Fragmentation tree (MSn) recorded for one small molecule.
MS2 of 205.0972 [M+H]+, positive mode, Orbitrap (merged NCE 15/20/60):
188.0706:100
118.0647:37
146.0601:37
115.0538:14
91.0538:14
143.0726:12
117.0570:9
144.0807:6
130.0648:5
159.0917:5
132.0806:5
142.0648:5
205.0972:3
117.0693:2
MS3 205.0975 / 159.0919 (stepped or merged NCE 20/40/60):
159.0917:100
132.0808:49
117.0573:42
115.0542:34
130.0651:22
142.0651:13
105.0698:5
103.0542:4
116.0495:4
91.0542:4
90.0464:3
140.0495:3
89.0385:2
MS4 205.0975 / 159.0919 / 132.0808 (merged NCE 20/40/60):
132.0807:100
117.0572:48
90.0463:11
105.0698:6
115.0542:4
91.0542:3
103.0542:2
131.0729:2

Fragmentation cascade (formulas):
C11H13N2O2+, minus CH2O2 gives C10H11N2+, minus CHN gives C9H10N+
Question: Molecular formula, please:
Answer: C11H12N2O2
Question: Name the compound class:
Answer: Indoles and derivatives / Indolyl carboxylic acids and derivatives
Question: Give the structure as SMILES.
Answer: NC(Cc1c[nH]c2ccccc12)C(=O)O
Question: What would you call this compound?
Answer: D-Tryptophan
